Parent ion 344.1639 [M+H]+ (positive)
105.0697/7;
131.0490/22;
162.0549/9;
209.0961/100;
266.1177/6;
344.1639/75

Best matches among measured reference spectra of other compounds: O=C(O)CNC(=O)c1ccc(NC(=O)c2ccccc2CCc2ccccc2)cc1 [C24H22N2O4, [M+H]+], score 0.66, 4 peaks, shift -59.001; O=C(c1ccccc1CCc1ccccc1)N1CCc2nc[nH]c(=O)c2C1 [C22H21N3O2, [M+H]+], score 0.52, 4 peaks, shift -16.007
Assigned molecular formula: C23H21NO2
Structure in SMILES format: CC(=O)c1cccc(NC(=O)c2ccccc2CCc2ccccc2)c1
Instrument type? Orbitrap ID-X
CE: 20% (normalized)
